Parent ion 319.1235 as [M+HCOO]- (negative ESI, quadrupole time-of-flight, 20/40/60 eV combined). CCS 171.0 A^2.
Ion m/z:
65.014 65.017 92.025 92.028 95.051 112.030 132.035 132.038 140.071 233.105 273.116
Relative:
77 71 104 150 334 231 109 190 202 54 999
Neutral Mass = 274.1241
Candidate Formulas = C9H21F2N2O3P (-1.8 ppm), C11H16F2N4O2 (+4.2 ppm), C13H23ClN2S (-6.4 ppm), C6H17ClF2N8 (+7.4 ppm); 18 CHNOPSFCl formulas within 10 ppm
Formula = C11H16F2N4O2
Smiles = O=C(NCC1CCCC1O)Nc1cnn(C(F)F)c1
